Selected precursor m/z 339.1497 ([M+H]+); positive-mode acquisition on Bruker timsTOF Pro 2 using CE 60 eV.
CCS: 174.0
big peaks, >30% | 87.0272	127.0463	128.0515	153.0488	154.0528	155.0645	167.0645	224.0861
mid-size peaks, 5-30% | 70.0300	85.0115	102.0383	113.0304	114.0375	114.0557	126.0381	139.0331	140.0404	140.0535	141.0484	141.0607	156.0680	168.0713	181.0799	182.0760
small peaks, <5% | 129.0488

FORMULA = C15H22N4O3S
PRECURSOR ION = C15H23N4O3S+
FRAGMENTS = 224.0861 C10H14N3OS+, 167.0645 C8H11N2S+, 155.0645 C7H11N2S+, 153.0488 C7H9N2S+, 114.0557 C5H8NO2+
SMILES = Cc1nc(N2CCN(C(=O)C(=O)N3CCOCC3)CC2)sc1C
